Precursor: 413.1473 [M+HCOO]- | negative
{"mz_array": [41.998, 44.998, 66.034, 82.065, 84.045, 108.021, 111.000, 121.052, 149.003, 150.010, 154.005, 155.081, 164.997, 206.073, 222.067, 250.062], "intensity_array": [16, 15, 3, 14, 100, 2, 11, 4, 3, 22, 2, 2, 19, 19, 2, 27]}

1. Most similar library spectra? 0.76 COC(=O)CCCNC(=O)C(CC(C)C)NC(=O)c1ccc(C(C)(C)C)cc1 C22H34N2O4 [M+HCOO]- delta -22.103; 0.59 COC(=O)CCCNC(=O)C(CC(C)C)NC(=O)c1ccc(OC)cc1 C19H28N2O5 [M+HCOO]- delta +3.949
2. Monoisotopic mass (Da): 368.1503
3. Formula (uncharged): C18H25ClN2O4
4. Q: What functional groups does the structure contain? ester, amide, methoxy, benzene ring, aryl chloride
5. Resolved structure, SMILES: COC(=O)CCCNC(=O)C(CC(C)C)NC(=O)c1ccc(Cl)cc1
6. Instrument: Orbitrap ID-X
7. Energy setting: 60% (normalized)
